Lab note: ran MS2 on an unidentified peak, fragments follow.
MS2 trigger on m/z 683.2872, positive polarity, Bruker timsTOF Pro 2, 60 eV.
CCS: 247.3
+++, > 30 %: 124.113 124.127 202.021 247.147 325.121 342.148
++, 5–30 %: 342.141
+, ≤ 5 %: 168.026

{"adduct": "[2M+H]+", "neutral_mass": "341.1409", "formula": "C15H23N3O4S", "rdbe": "6", "smiles": "CS(=O)(=O)NCc1ccc(C(=O)NC2CC2C2CCNCC2)o1"}
